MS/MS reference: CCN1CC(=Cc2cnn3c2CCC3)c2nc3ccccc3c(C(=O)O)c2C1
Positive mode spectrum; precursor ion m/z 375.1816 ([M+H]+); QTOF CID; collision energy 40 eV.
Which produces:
- > 30 %: 121.077 [C7H9N2+], 164.119 [C9H14N3+], 284.118 [C19H14N3+], 286.134 [C19H16N3+], 330.125 [C20H16N3O2+]
- 5–30 %: 257.101, 258.105 [C17H12N3+], 259.123
